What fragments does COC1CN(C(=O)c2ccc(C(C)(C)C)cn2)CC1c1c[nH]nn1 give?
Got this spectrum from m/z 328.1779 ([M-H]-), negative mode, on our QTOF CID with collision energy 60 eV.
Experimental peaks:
s [> 30 %]: 78.0347	94.0410	105.0456	106.0408	123.0429	197.1085	225.1032. m [5–30 %]: 90.0350	91.0313	95.0489	104.0388	133.0513	158.0610	207.0940	211.0858	213.1394	224.1199	234.1042	252.1144	280.1191.
Collision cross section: 192.3
